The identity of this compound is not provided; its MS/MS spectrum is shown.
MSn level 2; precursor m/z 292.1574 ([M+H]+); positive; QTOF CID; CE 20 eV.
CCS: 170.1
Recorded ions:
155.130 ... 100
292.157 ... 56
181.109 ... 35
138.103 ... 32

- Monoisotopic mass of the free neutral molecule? 291.1495
- Determine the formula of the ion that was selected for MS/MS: C14H19FN5O+
- Exercise: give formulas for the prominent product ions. 181.109 C8H13N4O+; 155.130 C7H15N4+; 138.103 C7H12N3+
- m/z 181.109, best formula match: C8H13N4O+
- Precursor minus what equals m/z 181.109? C6H6FN
- Formula: C14H18FN5O
- Unsaturation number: 8
- Can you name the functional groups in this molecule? urea, benzene ring, aryl fluoride
- Assigned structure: c1cccc(NC(=O)NCc2nnc(C(C)C)n2C)c1F
